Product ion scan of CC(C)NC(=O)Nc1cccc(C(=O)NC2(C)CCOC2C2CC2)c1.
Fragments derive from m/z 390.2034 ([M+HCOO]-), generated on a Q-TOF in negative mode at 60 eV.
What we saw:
Mass,Intensity,label
92.0513,63,C6H6N-
117.0480,8,C7H5N2-
134.0493,6,C7H6N2O-
134.0622,3,C8H8NO-
135.0565,35,C7H7N2O-
148.0755,7,
189.1024,7,
231.1143,3,C13H15N2O2-
259.1464,100,C15H19N2O2-
CCS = 200.8
